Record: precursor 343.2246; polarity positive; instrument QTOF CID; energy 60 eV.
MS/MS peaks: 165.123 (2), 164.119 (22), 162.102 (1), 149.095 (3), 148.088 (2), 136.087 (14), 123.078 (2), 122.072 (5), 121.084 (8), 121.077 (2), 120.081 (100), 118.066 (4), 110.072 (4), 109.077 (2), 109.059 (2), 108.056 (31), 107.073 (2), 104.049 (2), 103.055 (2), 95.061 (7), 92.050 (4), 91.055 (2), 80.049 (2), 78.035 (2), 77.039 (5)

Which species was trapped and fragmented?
[M+H]+
Assign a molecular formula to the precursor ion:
C18H27N6O+
Annotate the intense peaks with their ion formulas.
164.119 C9H14N3+; 120.081 C8H10N+; 108.056 C5H6N3+
Precursor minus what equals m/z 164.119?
C9H13N3O
Chemical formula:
C18H26N6O
Predicted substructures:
urea, pyridine, piperidine, pyrazole
Elucidated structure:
Cc1cnccc1CCNC(=O)NC1CCCN(c2cnn(C)c2)C1
Record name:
1-[1-(1-methyl-1H-pyrazol-4-yl)piperidin-3-yl]-3-[2-(3-methylpyridin-4-yl)ethyl]urea
